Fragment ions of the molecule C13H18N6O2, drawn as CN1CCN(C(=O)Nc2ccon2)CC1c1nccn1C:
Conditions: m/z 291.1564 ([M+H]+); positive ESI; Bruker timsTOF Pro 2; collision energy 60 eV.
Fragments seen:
large (above 30% of base peak) at m/z 70.0650 83.0604 97.0761 111.0193.
medium (5-30%) at m/z 69.0079 82.0522 99.0916.
small (below 5%) at m/z 68.0498 95.0601 96.0674 124.0864.
Collision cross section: 161.0
